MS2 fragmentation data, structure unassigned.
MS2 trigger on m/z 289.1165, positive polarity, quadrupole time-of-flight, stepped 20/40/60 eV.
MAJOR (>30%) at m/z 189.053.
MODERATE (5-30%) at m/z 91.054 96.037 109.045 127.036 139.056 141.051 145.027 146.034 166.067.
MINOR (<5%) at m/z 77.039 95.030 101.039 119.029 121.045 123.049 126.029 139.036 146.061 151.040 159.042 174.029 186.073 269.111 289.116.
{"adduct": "[M+H]+", "neutral_mass": "288.1086", "precursor_ion": "C13H16F3N2O2+", "fragments": "189.053 C9H8F3O+, 145.027 C7H4F3+, 141.051 C8H7F2+", "diagnostic_ions": "91.054 = benzyl/tropylium", "formula": "C13H15F3N2O2", "rdbe": "6", "groups": "methoxy, urea, benzene ring, trifluoromethyl", "smiles": "COc1ccc(CNC(=O)NC2CC2)c(C(F)(F)F)c1"}
